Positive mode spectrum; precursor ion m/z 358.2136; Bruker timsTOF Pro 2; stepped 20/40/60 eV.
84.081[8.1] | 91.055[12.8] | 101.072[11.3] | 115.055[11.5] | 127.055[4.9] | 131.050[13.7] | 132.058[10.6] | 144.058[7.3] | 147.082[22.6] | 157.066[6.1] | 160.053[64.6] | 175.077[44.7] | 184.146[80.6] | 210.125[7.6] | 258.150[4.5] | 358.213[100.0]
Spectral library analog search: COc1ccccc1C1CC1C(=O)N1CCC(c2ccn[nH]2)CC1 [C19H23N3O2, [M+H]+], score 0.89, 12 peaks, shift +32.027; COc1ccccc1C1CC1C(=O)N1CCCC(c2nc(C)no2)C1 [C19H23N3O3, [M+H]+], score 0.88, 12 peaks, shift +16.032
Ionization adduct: [M+H]+
Which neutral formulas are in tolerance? C19H32ClNO3 (-2.1 ppm), C20H27N3O3 (+3.0 ppm), C18H29F2N3S (+3.6 ppm), C15H25F2N7O (-7.1 ppm), C20H30ClF2N (+7.9 ppm); 41 CHNOPSFCl formulas within 10 ppm
Best-fit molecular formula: C20H27N3O3
Anything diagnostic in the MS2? 91.055 = benzyl/tropylium, 84.081 = tetrahydropyridinium (piperidine type)
Inferred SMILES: COc1ccccc1C1CC1C(=O)N1CCC(N2CCCNC2=O)CC1
